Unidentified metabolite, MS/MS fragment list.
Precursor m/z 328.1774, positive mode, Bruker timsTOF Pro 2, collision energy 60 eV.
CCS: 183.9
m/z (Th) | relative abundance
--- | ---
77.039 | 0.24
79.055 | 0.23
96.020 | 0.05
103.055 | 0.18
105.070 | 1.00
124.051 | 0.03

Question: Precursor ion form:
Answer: [M+H]+
Question: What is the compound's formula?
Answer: C17H21N5O2
Question: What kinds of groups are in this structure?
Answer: amide, lactam, benzene ring
Question: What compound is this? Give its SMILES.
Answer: CCn1ncc(C(=O)NC2CCN(Cc3ccc(C)cc3)C2=O)n1
